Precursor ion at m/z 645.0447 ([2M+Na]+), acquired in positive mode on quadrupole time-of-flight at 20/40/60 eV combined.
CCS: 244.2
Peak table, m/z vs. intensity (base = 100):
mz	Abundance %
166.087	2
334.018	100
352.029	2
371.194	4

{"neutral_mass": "311.0286", "formula": "C13H13NO4S2", "rdbe": "8", "smiles": "Cc1ccccc1NS(=O)(=O)c1cc(C)c(C(=O)O)s1"}
